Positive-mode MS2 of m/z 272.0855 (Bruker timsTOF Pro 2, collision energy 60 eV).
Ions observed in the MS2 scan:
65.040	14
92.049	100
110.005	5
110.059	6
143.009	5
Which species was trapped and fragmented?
[M+H-H2O]+
Which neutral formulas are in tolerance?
C14H15N3O2S (+1.0 ppm), C9H10F3N7O (-3.8 ppm), C9H16ClN7S (+4.0 ppm); 41 CHNOPSFCl formulas within 10 ppm
Which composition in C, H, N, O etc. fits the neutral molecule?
C14H15N3O2S
Please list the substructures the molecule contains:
amide, pyridine, thiophene
In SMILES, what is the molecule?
Cc1ccnc(NC(=O)C(C)NC(=O)c2cccs2)c1
